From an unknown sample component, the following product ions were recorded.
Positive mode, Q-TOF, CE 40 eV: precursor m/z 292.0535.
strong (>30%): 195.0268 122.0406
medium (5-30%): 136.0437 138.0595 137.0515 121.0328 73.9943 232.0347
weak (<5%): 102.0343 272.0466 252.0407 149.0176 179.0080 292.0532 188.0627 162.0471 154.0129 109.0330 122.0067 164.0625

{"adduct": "[M+H]+", "formula": "C11H9F4N3S", "smiles": "c1ccc(F)c(-c2nnc(SC(C)C(F)(F)F)[nH]2)c1", "name": "3-(2-fluorophenyl)-5-[(1,1,1-trifluoropropan-2-yl)sulfanyl]-4H-1,2,4-triazole"}
